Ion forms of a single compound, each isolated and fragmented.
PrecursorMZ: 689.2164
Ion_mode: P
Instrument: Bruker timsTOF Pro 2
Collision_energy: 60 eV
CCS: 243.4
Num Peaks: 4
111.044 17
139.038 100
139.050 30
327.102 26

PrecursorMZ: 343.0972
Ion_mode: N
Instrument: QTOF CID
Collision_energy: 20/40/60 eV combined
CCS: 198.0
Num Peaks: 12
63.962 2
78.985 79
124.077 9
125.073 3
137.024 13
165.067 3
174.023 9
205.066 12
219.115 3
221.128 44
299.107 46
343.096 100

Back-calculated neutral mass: 344.1046 from 689.2164 as [2M+H]+, 344.1045 from 343.0972 as [M-H]-.
{"formula": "C14H20N2O6S", "fragments": "from the [2M+H]+ precursor, 139.038 C7H7O3+, 111.044 C6H7O2+", "smiles": "Cc1oc(CN(C)C(=O)C2CCCN2S(C)(=O)=O)cc1C(=O)O"}
